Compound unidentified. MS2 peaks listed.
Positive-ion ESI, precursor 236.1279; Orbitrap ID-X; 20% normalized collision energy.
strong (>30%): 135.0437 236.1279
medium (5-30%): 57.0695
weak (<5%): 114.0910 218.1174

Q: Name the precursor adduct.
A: [M+H]+
Q: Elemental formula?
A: C13H17NO3
Q: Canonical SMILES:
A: N(Cc1ccc(C(=O)O)cc1)C(=O)C(C)(C)C
Q: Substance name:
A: 4-[(2,2-DIMETHYLPROPANAMIDO)METHYL]BENZOIC ACID
